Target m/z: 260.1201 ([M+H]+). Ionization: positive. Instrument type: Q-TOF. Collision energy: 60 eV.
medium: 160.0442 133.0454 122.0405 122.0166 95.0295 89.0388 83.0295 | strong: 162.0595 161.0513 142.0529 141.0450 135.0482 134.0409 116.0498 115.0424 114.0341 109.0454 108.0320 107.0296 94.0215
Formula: C14H14FN3O
Smiles: O=C(NCC1CC1)c1ccc(-n2cccn2)c(F)c1
